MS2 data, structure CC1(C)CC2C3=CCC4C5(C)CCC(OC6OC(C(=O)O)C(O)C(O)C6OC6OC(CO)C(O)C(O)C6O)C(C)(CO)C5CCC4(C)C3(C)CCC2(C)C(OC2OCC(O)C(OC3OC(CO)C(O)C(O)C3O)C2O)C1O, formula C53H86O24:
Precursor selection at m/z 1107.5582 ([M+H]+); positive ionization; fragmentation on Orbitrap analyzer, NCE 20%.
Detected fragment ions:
141.0178: I = 17 <C6H5O4+>
145.0493: I = 21 <C6H9O4+>
163.0599: I = 43 <C6H11O5+>
381.3151: I = 11
403.3365: I = 12
421.3469: I = 78
439.3574: I = 100
457.3675: I = 14
